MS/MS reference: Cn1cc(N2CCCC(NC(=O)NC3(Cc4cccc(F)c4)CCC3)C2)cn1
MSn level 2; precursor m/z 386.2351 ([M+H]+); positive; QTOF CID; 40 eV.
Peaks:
108.056[3%],109.045[4%] C7H6F+,136.087[5%] C7H10N3+,164.119[100%],207.125[7%] C10H15N4O+
